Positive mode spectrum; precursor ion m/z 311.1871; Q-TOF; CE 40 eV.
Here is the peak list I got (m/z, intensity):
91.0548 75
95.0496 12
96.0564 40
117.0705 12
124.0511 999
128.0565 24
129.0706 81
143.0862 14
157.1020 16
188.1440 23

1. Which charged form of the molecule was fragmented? [M+H]+
2. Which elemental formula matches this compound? C18H22N4O
3. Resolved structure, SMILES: Cn1nccc1NC(=O)N1CC(c2ccccc2)C2(CCC2)C1
